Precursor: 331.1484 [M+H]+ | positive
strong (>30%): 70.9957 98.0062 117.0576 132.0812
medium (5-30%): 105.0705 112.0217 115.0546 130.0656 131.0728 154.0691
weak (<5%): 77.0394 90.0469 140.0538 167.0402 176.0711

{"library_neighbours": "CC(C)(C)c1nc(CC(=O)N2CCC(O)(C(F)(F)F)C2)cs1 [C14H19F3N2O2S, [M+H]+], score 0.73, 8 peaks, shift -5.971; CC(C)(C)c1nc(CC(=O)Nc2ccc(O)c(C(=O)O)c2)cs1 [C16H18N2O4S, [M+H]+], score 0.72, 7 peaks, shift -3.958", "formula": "C18H22N2O2S", "fragments": "132.0812 C9H10N+, 117.0576 C8H7N+, 98.0062 C4H4NS+", "diagnostic_ions": "77.0394 = phenyl", "name": "2-(2-tert-butyl-1,3-thiazol-4-yl)-1-[3-(hydroxymethyl)-2,3-dihydro-1H-indol-1-yl]ethan-1-one", "smiles": "CC(C)(C)c1nc(CC(=O)N2CC(CO)c3ccccc32)cs1", "instrument": "Bruker timsTOF Pro 2", "collision_energy": "60 eV", "ccs": "182.6"}
